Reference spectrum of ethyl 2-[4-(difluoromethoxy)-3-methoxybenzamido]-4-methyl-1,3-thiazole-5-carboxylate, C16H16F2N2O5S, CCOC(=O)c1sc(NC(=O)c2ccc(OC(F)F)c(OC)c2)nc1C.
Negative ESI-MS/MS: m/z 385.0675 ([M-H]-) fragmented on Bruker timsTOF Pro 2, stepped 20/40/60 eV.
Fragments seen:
tall | 385.0682 [C16H15F2N2O5S-]
medium | 138.0124 [C7H3FO2-] 184.0320 206.0125 221.0372 226.0200 241.0433
short | 107.0255 137.9898 [C5H2N2OS-] 158.0184 [C7H4F2O2-] 177.0303 227.0272 313.0477 [C13H11F2N2O3S-] 327.0400 357.0374 [C14H11F2N2O5S-] 370.0453 [C15H12F2N2O5S-]
Ion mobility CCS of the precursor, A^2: 194.5
